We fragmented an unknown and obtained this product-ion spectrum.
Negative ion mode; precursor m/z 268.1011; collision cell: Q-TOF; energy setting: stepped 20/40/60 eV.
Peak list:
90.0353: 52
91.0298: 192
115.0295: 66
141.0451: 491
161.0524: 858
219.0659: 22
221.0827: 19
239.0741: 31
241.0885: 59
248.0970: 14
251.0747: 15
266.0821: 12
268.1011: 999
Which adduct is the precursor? [M-H]-. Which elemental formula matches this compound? C14H12FN5. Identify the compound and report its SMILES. N(Cc1ccc(-n2ccnc2)c(F)c1)c1cnccn1.
